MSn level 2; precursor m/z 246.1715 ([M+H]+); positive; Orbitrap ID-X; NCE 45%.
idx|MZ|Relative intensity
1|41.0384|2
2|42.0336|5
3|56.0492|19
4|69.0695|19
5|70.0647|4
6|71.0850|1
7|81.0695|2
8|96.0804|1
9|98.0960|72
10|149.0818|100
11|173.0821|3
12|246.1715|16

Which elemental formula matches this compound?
C13H19N5
Structure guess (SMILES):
N1CCC(C)C(N(C)c2ncnc3[nH]ccc23)C1
